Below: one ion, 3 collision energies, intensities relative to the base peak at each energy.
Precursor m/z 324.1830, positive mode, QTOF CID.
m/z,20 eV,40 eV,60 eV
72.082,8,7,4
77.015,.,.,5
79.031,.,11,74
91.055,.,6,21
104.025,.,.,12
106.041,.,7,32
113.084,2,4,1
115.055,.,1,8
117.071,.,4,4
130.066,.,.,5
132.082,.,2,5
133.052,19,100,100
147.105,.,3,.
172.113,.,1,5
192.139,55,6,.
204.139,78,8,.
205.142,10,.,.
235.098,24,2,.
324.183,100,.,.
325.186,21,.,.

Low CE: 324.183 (C18H22N5O+) most intense. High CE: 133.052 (C6H5N4+) most intense.
1. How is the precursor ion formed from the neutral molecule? [M+H]+
2. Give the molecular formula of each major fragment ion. 235.098 C14H11N4+, 204.139 C13H18NO+, 192.139 C12H18NO+, 133.052 C6H5N4+, 106.041 C5H4N3+, 104.025 C5H2N3+, 91.055 C7H7+, 79.031 C4H3N2+
3. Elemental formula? C18H21N5O
4. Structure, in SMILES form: CCN1CCOC(CNc2nccnc2C#N)C1c1ccccc1
